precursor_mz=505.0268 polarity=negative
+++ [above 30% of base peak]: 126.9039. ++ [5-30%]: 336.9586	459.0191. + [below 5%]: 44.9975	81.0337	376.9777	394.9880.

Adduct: [M+HCOO]-. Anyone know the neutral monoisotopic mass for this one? 460.0284. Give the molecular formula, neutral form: C20H17IN2O3. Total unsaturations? 13. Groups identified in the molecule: lactam, methoxy, aniline nitrogen, benzene ring, furan. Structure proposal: COc1ccc(N2C(=O)c3cc(I)ccc3NC2c2ccc(C)o2)cc1. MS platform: Orbitrap ID-X. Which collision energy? NCE 15/20/60 merged.
